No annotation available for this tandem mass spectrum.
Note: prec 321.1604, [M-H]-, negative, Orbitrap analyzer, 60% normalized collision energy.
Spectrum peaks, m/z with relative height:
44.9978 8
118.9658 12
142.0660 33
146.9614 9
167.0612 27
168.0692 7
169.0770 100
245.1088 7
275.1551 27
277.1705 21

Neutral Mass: 322.1681
Fragments: 277.1705 C19H21N2-; 275.1551 C19H19N2-; 169.0770 C11H9N2-; 167.0612 C11H7N2-; 142.0660 C10H8N-
Neutral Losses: CO2 (carbon dioxide) to 277.1705, CH2O2 (formic acid (or H2O + CO)) to 275.1551
Formula: C20H22N2O2
Name: Apovincaminic acid
Smiles: CCC12C=C(C(=O)O)n3c4c(c5ccccc53)CCN(CCC1)C42
